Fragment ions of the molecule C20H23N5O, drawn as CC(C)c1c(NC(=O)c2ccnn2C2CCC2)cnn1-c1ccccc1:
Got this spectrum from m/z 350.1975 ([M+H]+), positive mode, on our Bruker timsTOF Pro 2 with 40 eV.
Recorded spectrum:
strong (>30%): 95.024 149.071
medium (5-30%): 104.050 107.061 121.040 121.077 146.097 160.088 185.107 186.067 186.104 201.126 202.134 228.114 228.150 254.104 280.120 308.151 322.167 350.199
Ion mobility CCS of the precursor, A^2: 193.6
